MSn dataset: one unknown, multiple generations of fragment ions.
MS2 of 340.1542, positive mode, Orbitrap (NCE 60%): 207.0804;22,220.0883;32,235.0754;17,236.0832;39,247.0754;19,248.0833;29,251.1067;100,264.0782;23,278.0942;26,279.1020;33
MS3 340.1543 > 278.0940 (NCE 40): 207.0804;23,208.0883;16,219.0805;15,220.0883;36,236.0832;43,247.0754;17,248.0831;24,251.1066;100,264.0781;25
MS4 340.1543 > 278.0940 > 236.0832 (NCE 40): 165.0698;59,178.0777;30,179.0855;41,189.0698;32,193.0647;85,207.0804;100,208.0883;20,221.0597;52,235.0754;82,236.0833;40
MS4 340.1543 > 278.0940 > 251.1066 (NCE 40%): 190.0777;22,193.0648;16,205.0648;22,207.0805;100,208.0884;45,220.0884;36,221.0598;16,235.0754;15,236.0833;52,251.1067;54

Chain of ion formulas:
C20H22NO4+ -(C2H8NO)-> C18H14O3+ -(C2H2O)-> C16H12O2+
Q: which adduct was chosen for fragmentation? [M+H]+. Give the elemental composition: C20H21NO4. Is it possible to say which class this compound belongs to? Alkaloids and derivatives / Aporphines. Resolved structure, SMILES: COc1cc2c(cc1OC)-c1c3c(cc4c1C(C2)N(C)CC4)OCO3. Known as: L-dicentrine. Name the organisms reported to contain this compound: Stephania pierrei, Stephania abyssinica and 25 more.
